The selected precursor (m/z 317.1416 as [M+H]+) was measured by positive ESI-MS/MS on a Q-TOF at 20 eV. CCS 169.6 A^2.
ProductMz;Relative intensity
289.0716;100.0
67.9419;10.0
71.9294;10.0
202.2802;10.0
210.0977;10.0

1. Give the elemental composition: C16H17FN4O2
2. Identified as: 2-(2-fluorophenyl)-2-[4-(pyrazin-2-yl)piperazin-1-yl]acetic acid
3. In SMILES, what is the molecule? O=C(O)C(c1ccccc1F)N1CCN(c2cnccn2)CC1
